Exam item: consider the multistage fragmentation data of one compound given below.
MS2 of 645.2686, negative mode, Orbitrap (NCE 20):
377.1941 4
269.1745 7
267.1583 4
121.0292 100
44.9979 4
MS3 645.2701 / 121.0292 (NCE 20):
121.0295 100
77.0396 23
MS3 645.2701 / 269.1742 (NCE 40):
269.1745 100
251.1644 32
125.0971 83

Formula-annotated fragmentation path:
C37H41O10-, minus C30H36O8 gives C7H5O2-
Ion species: [M+HCOO]-
From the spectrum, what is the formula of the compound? C36H40O8
Compound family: Lipids and lipid-like molecules > Prenol lipids > Diterpenoids
Can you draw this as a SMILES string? CC(=O)OC12CC(C)C(OC(=O)c3ccccc3)C1C=C(C)C(OC(=O)c1ccccc1)CC(=O)C(C)(C)C=CC(C)C2=O
